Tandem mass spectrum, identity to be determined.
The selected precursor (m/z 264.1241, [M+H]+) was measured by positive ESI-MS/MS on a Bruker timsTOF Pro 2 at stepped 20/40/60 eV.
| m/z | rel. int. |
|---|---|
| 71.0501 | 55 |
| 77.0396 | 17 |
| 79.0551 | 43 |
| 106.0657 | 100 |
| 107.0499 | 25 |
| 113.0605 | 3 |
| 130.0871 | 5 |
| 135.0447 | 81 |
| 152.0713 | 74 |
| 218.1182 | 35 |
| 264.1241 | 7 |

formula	C14H17NO4
smiles	O=C(CC1CCCO1)NC(C(=O)O)c1ccccc1
